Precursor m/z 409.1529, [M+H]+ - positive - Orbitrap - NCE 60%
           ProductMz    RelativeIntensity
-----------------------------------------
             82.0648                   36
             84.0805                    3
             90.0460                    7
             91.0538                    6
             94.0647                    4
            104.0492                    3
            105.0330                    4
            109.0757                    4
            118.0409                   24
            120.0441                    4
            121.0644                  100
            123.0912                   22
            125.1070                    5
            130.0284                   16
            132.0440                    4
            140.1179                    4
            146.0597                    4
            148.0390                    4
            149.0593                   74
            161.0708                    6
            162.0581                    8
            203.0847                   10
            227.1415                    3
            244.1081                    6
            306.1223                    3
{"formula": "C18H24N4O5S", "smiles": "COC(=O)c1ccc(Cn2nc(C3CCN(S(C)(=O)=O)CC3)n(C)c2=O)cc1"}
